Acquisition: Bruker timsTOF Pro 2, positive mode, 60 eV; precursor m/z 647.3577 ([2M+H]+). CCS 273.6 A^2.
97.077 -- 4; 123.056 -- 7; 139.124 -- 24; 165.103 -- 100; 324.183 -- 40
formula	C18H21N5O
precursor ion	C36H43N10O2+
rdbe	11
smiles	CCCn1nc(C)c(C(=O)Nc2cccc(-c3ccn[nH]3)c2)c1C
